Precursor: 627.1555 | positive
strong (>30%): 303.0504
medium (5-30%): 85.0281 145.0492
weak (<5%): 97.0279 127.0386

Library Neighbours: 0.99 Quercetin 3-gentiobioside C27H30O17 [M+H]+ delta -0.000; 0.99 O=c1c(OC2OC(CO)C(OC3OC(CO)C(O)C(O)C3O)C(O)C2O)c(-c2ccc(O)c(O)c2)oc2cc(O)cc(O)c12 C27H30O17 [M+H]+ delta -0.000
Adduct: [M+H]+
Neutral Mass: 626.1483
Formula: C27H30O17
Fragments: 303.0504 C15H11O7+, 145.0492 C6H9O4+, 127.0386 C6H7O3+, 85.0281 C4H5O2+
Class: Flavonoid glycosides
Np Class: Shikimates and Phenylpropanoids > Flavonoids
Name: Baimaside
Smiles: O=c1c(OC2OC(CO)C(O)C(O)C2OC2OC(CO)C(O)C(O)C2O)c(-c2ccc(O)c(O)c2)oc2cc(O)cc(O)c12
Reported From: Equisetum arvense, Warburgia stuhlmannii, Thevetia peruviana, Ranunculus peltatus and others
Instrument: Orbitrap ID-X
Collision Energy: NCE 20
